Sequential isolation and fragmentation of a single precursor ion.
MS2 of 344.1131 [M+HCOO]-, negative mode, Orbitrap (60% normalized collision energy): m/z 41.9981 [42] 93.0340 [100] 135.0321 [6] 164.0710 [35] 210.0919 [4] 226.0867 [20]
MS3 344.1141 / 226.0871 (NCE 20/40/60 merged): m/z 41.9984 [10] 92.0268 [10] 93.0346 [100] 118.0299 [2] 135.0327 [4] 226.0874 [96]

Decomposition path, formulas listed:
C18H18NO6-, minus C4H6O4 gives C14H12NO2-
formula: C17H17NO4
smiles: CCOc1ccc(C(=O)NCc2cccc(C(=O)O)c2)cc1
